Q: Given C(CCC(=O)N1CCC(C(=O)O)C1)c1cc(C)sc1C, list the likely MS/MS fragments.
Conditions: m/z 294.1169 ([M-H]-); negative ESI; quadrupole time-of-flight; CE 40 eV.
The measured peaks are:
Peak               mz                 RelativeIntensity
========================================================
1                  114.055            100
2                  138.094            25
3                  153.075            36
4                  196.079            21
5                  250.126            9
Ion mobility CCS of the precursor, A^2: 173.2
